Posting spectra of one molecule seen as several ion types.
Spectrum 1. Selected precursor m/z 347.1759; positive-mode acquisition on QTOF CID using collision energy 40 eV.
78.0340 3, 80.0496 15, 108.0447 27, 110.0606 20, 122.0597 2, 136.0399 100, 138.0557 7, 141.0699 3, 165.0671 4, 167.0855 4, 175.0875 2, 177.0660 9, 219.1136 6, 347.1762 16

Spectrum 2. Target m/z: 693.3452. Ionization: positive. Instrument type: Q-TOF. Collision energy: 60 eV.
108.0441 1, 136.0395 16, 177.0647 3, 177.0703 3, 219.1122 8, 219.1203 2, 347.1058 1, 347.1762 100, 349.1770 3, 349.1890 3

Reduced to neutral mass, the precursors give 346.1686 from 347.1759 as [M+H]+; 346.1690 from 693.3452 as [2M+H]+.
FORMULA	C22H22N2O2
FRAGMENTS	from the [M+H]+ precursor, 177.0660 C9H9N2O2+, 136.0399 C7H6NO2+, 110.0606 C6H8NO+, 108.0447 C6H6NO+, 80.0496 C5H6N+
SMILES	Cn1ccc(C(=O)N2CCC(c3cccc4ccccc34)CC2)cc1=O
NAME	1-methyl-4-[4-(naphthalen-1-yl)piperidine-1-carbonyl]-1,2-dihydropyridin-2-one
